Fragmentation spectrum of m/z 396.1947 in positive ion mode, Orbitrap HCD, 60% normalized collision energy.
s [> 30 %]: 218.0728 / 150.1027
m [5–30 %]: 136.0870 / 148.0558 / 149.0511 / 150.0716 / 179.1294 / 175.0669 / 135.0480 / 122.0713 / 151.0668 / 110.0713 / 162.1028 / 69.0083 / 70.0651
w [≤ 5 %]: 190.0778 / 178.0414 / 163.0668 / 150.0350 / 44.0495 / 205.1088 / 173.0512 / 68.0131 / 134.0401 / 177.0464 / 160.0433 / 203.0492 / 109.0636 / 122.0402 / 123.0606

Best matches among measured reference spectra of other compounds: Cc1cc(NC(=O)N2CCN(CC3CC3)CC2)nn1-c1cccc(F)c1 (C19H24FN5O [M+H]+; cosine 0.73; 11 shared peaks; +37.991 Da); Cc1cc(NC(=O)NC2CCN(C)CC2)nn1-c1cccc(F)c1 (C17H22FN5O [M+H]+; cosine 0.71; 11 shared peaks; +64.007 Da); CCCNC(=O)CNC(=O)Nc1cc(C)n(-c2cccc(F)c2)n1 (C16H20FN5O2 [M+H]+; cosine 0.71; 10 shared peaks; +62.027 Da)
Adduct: [M+H]+
Monoisotopic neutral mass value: 395.1870
Empirical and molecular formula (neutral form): C20H22FN7O
Product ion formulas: 218.0728 C11H9FN3O+; 179.1294 C9H15N4+; 175.0669 C10H8FN2+; 150.1027 C8H12N3+; 136.0870 C7H10N3+
SMILES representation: Cc1cc(NC(=O)N2CCCC(c3ccnc(N)n3)C2)nn1-c1cccc(F)c1
